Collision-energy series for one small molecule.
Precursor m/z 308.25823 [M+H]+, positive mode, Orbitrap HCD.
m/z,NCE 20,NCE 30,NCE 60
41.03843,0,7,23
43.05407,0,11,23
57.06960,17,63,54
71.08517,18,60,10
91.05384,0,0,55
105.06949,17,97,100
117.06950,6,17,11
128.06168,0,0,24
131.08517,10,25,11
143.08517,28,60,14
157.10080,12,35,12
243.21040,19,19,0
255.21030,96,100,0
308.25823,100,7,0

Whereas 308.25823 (C19H34NO2+) is the most intense fragment under gentle conditions, 105.06949 (C8H9+) prevails under harsh ones.
Determine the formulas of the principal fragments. 255.21030 C19H27+; 243.21040 C18H27+; 157.10080 C12H13+; 143.08517 C11H11+; 131.08517 C10H11+; 117.06950 C9H9+; 105.06949 C8H9+; 91.05384 C7H7+
Suggest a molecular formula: C19H33NO2
Structure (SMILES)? CCCCCCCCc1ccc(CCC(N)(CO)CO)cc1
Which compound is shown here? Fingolimod
